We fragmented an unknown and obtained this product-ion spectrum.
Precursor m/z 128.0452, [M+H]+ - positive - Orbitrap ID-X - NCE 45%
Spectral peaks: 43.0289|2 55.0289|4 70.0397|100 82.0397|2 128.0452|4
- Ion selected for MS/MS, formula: C4H6N3O2+
- Which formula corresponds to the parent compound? C4H5N3O2
- Output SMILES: O=C(O)Cn1cncn1
- Library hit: Azole-TP 1,2,4 triazole acetic acid
